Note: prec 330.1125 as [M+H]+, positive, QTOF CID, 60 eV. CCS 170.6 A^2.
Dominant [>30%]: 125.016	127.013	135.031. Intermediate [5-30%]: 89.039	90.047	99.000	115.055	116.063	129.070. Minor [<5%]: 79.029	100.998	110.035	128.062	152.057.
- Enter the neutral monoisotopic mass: 329.1043
- Composition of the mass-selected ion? C16H17ClN5O+
- Peak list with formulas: 135.031 C5H3N4O+, 129.070 C10H9+, 125.016 C7H6Cl+, 116.063 C9H8+, 89.039 C7H5+
- Formula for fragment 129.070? C10H9+
- Which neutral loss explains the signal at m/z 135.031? C11H14ClN
- Informative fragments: 125.016 = chlorobenzyl
- Neutral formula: C16H16ClN5O
- Ring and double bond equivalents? 11
- What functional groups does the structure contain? aniline nitrogen, benzene ring, pyrazole, pyrimidine, aryl chloride
- Identify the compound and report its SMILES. c1n[nH]c2[nH]c(NCC3(c4cccc(Cl)c4)CCC3)nc(=O)c12
